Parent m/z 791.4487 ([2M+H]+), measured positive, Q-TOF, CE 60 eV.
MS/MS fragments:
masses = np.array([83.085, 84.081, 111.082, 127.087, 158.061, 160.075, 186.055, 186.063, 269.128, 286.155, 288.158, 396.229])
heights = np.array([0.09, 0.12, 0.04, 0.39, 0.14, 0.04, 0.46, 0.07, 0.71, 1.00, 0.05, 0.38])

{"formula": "C23H29N3O3", "smiles": "Cc1nc(-c2ccccc2)oc1C(=O)N1CCC(NC(=O)CC2CCCC2)CC1"}
